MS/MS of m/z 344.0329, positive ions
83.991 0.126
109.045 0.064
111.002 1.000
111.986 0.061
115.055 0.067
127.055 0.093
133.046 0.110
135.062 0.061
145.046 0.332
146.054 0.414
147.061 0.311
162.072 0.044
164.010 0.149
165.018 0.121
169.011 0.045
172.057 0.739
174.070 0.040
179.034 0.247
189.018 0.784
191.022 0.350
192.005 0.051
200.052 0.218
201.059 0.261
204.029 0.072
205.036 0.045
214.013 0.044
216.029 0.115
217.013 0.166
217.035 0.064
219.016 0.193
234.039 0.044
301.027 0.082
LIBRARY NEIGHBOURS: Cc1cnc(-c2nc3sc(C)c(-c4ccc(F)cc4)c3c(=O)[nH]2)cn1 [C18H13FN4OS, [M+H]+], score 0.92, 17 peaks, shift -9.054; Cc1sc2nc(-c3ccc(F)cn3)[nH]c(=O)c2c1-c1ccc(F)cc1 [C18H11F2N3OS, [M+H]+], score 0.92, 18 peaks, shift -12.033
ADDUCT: [M+H]+
NEUTRAL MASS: 343.0249
CANDIDATE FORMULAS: C16H10FN3OS2 (+2.0 ppm), C11H5F4N7S (-2.1 ppm), C9H8F3N3O8 (-2.1 ppm), C12H11Cl2N5O3 (+5.0 ppm), C8H6F5N7OS (-5.4 ppm); 113 CHNOPSFCl formulas within 10 ppm
FORMULA: C16H10FN3OS2
PRECURSOR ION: C16H11FN3OS2+
FRAGMENTS: 109.045 C7H6F+; 83.991 C3H2NS+
RDBE: 13
GROUPS: benzene ring; thiophene; pyrimidine; aryl fluoride
NAME: 5-(4-fluorophenyl)-6-methyl-2-(1,2-thiazol-3-yl)-3H,4H-thieno[2,3-d]pyrimidin-4-one
SMILES: Cc1sc2nc(-c3ccsn3)[nH]c(=O)c2c1-c1ccc(F)cc1
INSTRUMENT: Bruker timsTOF Pro 2
COLLISION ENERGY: 60 eV
CCS: 173.1
